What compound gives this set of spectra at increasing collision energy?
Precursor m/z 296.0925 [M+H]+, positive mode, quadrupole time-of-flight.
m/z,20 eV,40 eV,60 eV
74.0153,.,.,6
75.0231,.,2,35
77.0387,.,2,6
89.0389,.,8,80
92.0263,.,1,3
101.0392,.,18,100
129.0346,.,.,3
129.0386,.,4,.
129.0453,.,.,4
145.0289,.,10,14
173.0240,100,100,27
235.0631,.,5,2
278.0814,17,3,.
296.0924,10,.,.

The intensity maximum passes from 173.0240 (C10H5O3+) at low energy to 101.0392 (C8H5+) at high energy.
Determine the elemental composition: C17H13NO4. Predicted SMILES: COc1cccc(NC(=O)c2cc3ccccc3oc2=O)c1.
